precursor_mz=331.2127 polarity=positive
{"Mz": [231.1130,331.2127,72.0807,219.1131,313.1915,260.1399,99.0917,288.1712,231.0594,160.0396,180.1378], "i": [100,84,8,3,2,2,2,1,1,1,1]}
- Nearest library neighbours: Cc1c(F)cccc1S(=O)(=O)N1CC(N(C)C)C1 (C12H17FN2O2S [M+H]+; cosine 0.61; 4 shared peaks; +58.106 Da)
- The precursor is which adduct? [M+H]+
- Monoisotopic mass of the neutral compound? 330.2056
- What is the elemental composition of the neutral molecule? C18H26N4O2
- Fragment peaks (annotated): 231.1130 C13H15N2O2+, 72.0807 C4H10N+
- 2D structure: CN1CCN(C(=O)c2ccc(CNC(=O)N3CCCC3)cc2)CC1
- Instrument: Orbitrap ID-X
- Which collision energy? 15% (normalized)
